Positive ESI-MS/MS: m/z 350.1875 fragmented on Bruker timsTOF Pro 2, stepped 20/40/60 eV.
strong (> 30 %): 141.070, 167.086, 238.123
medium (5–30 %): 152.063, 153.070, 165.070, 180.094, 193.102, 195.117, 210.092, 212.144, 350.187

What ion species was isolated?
[M+H]+
Neutral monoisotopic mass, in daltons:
349.1790
Candidate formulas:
C21H23N3O2 (+3.4 ppm), C18H27ClF3N (+5.2 ppm), C12H26F3N3O5 (-6.4 ppm), C18H24F5N (-7.6 ppm); 37 CHNOPSFCl formulas within 10 ppm
Empirical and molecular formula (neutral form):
C21H23N3O2
Formula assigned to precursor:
C21H24N3O2+
Key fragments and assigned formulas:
238.123 C16H16NO+, 167.086 C13H11+, 141.070 C11H9+
What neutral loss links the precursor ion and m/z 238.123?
C5H8N2O
Key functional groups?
urea; benzene ring; piperidine
Give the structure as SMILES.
c12ccccc1cccc2C1CCN(C(=O)NCc2cc(C)on2)CC1
